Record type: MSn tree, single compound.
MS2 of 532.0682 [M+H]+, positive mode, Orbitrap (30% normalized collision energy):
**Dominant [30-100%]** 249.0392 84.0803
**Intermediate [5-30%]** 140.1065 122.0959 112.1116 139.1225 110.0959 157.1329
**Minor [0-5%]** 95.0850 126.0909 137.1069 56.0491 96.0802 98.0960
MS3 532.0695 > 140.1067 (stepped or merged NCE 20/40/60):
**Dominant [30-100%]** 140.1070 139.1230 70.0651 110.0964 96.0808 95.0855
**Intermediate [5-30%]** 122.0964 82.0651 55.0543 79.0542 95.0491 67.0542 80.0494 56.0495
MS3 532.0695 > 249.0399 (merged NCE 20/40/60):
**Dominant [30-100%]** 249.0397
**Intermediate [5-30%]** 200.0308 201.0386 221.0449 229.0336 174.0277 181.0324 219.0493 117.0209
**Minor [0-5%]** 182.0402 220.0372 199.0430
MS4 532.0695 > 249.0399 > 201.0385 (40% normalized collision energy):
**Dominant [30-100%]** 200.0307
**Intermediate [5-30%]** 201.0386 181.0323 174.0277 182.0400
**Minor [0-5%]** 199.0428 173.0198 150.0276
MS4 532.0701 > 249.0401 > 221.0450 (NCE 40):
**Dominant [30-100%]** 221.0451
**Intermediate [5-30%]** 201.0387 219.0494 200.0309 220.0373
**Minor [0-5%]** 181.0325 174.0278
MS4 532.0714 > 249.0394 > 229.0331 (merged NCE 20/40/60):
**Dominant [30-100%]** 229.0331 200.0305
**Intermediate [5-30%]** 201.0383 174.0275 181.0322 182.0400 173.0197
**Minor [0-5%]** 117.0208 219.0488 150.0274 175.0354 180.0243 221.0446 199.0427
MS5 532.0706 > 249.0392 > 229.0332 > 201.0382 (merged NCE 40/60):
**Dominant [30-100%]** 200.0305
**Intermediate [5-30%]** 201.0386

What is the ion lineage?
C21H22F3IN3O2+ -(C13H8F3IN2O)-> C8H14NO+
C21H22F3IN3O2+ -(C8H16IN2O)-> C13H6F3NO+ -(CHFO)-> C12H5F2N+
C21H22F3IN3O2+ -(C8H16IN2O)-> C13H6F3NO+ -(CO)-> C12H6F3N+
C21H22F3IN3O2+ -(C8H16IN2O)-> C13H6F3NO+ -(FH)-> C13H5F2NO+ -(CO)-> C12H5F2N+
So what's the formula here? C21H21F3IN3O2. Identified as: Cobimetinib. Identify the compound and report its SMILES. O=C(c1ccc(F)c(F)c1Nc1ccc(I)cc1F)N1CC(O)(C2CCCCN2)C1.
